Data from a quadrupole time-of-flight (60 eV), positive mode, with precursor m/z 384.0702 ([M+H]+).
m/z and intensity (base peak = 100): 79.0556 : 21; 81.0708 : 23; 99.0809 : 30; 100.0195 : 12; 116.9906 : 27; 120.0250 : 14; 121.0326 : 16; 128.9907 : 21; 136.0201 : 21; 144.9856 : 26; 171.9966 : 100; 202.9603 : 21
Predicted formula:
C15H15ClFN5O2S
Structure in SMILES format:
Fc1cc(Cl)c2oc(SCc3nnnn3CC3CCOCC3)nc2c1
